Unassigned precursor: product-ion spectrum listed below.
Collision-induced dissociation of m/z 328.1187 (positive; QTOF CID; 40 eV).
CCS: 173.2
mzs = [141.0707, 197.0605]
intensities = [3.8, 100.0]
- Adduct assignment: [M+H]+
- So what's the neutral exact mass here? 327.1107
- Give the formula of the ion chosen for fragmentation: C18H18NO5+
- Which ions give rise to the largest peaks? 197.0605 C13H9O2+; 141.0707 C11H9+
- What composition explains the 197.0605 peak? C13H9O2+
- What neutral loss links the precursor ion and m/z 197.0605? C5H9NO3
- What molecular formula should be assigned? C18H17NO5
- Double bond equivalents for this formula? 11
- Annotated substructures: carboxylic acid, amide, benzene ring, morpholine
- Elucidated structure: O=C(O)C1CN(C(=O)c2ccccc2Oc2ccccc2)CCO1
